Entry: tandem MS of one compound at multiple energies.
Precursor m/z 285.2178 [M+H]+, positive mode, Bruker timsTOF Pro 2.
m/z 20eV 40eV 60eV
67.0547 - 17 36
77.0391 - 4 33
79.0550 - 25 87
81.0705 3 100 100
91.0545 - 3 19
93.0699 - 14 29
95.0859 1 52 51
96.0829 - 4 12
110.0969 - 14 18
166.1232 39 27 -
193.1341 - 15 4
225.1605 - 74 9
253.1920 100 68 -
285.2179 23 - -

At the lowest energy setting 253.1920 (C14H25N2O2+) is the base peak; at the highest, 81.0705 (C6H9+) is.
What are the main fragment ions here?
253.1920 C14H25N2O2+; 225.1605 C12H21N2O2+; 193.1341 C11H17N2O+; 166.1232 C10H16NO+; 110.0969 C7H12N+; 96.0829 C6H10N+; 95.0859 C7H11+; 93.0699 C7H9+
Formula:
C15H28N2O3
Best-matching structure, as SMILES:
COCC(COC)NC(=O)N1CCC(C2CCC2)CC1
Which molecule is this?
4-cyclobutyl-N-(1,3-dimethoxypropan-2-yl)piperidine-1-carboxamide
